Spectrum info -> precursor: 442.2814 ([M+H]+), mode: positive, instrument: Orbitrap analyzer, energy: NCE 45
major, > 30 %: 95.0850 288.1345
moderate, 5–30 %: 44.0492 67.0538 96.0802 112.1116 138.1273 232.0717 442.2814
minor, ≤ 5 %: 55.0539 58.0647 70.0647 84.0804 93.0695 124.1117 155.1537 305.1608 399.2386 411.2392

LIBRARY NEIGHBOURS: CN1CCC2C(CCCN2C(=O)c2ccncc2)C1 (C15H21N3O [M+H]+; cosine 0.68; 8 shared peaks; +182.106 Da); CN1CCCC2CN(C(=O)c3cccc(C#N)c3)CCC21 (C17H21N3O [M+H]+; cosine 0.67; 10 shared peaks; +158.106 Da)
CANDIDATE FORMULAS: C24H35N5O3 (+0.3 ppm), C21H39ClF3N3O (+1.7 ppm), C21H42ClF2N3S (-3.4 ppm); 30 CHNOPSFCl formulas within 5 ppm
FORMULA: C24H35N5O3
FRAGMENTS: 288.1345 C15H18N3O3+; 232.0717 C11H10N3O3+; 138.1273 C9H16N+; 112.1116 C7H14N+; 96.0802 C6H10N+; 95.0850 C7H11+; 67.0538 C5H7+; 44.0492 C2H6N+
SMILES: CC(C)Cn1c(=O)[nH]c(=O)c2c(C(=O)N3CCCC34CCN(C)CC4)cc(C(C)C)nc21
